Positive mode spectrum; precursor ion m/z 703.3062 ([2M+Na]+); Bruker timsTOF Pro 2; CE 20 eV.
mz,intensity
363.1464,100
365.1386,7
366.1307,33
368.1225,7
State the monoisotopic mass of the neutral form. 340.1569. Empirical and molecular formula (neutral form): C15H24N4O3S. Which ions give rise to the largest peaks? 363.1464 C15H24N4NaO3S+.
